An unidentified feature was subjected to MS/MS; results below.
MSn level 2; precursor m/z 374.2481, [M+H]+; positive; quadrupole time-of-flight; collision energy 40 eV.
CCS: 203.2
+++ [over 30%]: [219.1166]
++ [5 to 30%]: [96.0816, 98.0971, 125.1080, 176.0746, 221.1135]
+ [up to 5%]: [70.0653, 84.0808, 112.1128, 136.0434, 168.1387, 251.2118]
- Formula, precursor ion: C18H36N3O3S+
- How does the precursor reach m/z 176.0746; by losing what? C11H22N2O
- Do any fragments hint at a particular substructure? 84.0808 = tetrahydropyridinium (piperidine type)
- Deduce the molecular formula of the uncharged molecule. C18H35N3O3S
- Canonical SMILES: C1CCCCC1CNC(=O)CCN1CCC(N(C)S(=O)(=O)CC)CC1
